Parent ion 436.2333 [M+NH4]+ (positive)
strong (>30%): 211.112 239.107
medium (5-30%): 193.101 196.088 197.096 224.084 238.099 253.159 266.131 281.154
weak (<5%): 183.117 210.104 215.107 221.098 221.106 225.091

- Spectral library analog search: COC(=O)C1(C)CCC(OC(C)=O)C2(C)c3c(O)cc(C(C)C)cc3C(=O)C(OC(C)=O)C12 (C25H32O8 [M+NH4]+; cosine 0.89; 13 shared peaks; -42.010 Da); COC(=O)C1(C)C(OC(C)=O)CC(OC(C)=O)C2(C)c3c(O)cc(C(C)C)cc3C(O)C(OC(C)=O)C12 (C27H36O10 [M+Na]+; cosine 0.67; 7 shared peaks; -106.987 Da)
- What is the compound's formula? C23H30O7
- Main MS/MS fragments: 281.154 C19H21O2+, 239.107 C16H15O2+, 211.112 C15H15O+
- Unsaturation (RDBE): 9
- Enter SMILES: COC(=O)C1(C)CCC(=O)C2(C)c3c(O)cc(C(C)C)cc3C(O)C(OC(C)=O)C12
- MS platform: Orbitrap ID-X
- Energy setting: 60% (normalized)
